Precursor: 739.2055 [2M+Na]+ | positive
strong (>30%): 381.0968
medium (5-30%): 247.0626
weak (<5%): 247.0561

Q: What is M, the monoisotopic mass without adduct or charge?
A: 358.1084
Q: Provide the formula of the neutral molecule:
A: C19H19ClN2O3
Q: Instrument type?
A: Bruker timsTOF Pro 2
Q: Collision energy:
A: stepped 20/40/60 eV
Q: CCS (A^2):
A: 254.0
